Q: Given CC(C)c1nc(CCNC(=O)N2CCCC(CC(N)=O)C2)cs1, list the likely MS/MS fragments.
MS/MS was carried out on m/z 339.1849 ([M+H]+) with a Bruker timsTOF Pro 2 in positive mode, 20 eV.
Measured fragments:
- 197.0748[100.0]
- 143.1186[97.2]
- 339.1853[28.9]
- 126.0922[6.4]
- 199.0721[4.2]
